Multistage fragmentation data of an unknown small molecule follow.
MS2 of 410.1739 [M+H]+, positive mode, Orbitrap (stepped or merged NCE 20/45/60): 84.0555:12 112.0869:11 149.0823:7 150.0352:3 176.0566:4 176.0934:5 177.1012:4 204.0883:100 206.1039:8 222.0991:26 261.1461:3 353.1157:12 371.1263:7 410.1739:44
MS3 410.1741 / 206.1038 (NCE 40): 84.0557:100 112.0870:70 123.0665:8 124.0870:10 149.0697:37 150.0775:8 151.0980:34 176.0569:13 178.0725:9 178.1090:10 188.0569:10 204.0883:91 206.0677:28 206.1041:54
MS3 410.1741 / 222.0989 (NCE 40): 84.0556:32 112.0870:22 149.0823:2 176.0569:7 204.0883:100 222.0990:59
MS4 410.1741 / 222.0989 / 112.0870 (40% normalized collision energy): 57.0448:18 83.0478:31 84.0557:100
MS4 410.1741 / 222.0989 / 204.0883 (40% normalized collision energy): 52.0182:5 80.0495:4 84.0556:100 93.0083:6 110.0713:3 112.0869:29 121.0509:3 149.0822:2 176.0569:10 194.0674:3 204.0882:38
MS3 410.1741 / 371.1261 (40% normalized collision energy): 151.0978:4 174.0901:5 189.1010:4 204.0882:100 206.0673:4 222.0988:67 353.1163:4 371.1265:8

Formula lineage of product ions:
C20H21FN7O2+, minus FH6N gives C20H15N6O2+
{"formula": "C20H20FN7O2", "smiles": "CCN1Cc2c(ccc(F)c2C#N)OC(C)CNC(=O)c2c(N)nn3ccc1nc23", "name": "elzovantinib"}
